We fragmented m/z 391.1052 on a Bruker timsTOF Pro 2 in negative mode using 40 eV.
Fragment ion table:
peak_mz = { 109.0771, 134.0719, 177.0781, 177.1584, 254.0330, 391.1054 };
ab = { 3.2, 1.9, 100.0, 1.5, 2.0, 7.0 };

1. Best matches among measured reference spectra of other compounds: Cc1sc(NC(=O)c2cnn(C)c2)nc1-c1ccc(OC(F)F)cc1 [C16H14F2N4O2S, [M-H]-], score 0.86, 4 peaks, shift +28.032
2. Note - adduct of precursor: [M-H]-
3. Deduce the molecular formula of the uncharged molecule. C18H18F2N4O2S
4. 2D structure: C(C)c1nn(C)cc1C(=O)Nc1nc(-c2ccc(OC(F)F)cc2)c(C)s1
